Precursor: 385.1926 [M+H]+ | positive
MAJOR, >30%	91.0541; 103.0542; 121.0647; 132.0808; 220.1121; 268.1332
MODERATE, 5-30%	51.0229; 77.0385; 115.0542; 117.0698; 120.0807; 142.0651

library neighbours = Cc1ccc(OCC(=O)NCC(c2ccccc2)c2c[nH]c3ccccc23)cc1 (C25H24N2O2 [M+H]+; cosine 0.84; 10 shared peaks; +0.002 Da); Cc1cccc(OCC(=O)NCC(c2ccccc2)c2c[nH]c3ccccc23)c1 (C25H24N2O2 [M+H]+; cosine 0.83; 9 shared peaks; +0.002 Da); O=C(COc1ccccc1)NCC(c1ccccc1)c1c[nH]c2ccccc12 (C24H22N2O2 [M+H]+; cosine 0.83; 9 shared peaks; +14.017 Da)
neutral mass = 384.1838
formula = C25H24N2O2
diagnostic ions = 91.0541 = benzyl/tropylium; 77.0385 = phenyl
groups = amide; benzene ring; indole
name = N-[2-(1H-indol-3-yl)-2-phenylethyl]-2-(2-methylphenoxy)acetamide
smiles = Cc1ccccc1OCC(=O)NCC(c1ccccc1)c1c[nH]c2ccccc12
instrument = Orbitrap ID-X, MSn scans merged into one pseudo-MS2
collision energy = merged NCE 15/20/40/60
